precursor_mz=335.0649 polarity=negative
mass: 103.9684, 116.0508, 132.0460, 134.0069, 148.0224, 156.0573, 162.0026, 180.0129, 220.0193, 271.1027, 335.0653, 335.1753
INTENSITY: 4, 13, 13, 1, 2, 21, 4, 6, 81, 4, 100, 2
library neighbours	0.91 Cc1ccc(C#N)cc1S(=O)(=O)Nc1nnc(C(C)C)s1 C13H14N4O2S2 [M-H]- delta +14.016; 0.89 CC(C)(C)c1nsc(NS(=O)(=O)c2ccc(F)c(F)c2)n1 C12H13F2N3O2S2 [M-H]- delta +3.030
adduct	[M-H]-
candidate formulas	C8H15F3N4O5S (+1.9 ppm), C14H16N4O2S2 (+2.1 ppm), C11H14F6N2OS (-2.8 ppm), C12H18FN2O4PS (+3.8 ppm); 110 CHNOPSFCl formulas within 10 ppm
formula	C14H16N4O2S2
fragments	180.0129 C8H6NO2S-; 162.0026 C8H4NOS-; 116.0508 C8H6N-
smiles	C(C)(C)(C)c1nnc(NS(=O)(=O)c2ccc(C#N)cc2C)s1
instrument	Bruker timsTOF Pro 2
collision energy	stepped 20/40/60 eV
ccs	177.3
